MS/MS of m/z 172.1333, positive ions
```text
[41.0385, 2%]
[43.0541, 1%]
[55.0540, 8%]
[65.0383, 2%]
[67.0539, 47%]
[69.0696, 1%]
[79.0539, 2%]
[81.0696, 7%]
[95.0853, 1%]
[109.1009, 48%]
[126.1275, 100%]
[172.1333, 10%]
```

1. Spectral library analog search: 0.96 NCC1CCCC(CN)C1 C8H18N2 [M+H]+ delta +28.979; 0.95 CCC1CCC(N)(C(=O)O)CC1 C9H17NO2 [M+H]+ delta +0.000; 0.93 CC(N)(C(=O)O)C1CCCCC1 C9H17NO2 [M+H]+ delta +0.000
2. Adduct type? [M+H]+
3. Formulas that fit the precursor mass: C9H17NO2 (+0.6 ppm)
4. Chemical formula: C9H17NO2
5. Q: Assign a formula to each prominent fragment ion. 126.1275 C8H16N+, 109.1009 C8H13+, 81.0696 C6H9+, 67.0539 C5H7+, 55.0540 C4H7+
6. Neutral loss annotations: CH2O2 (formic acid (or H2O + CO)) to 126.1275
7. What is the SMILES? CC1CCCC(C(N)C(=O)O)C1
8. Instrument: Orbitrap ID-X
9. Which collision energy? stepped or merged NCE 15/20/30/60
